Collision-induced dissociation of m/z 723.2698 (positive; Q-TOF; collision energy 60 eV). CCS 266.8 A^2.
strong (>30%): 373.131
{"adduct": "[2M+Na]+", "neutral_mass": "350.1413", "formula": "C16H22N4O3S"}
